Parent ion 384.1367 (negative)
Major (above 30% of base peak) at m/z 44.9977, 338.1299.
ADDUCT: [M+HCOO]-
FORMULA: C19H18FN3O2
NAME: 1-(8-fluoroquinolin-4-yl)-N-[(furan-2-yl)methyl]pyrrolidine-2-carboxamide
SMILES: O=C(NCc1ccco1)C1CCCN1c1ccnc2c(F)cccc12
INSTRUMENT: Orbitrap ID-X
COLLISION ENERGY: NCE 20%
